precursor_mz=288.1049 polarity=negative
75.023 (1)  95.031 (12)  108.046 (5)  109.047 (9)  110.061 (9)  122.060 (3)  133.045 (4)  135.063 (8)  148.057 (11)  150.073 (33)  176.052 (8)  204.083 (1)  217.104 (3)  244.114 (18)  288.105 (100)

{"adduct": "[M-H]-", "formula": "C16H16FNO3", "precursor_ion": "C16H15FNO3-", "neutral_losses": "CO2 (carbon dioxide) to 244.114", "smiles": "O=C(O)C12CC(C(=O)NC3CC3c3cccc(F)c3)(C1)C2", "instrument": "Bruker timsTOF Pro 2", "collision_energy": "20/40/60 eV combined", "ccs": "185.4"}
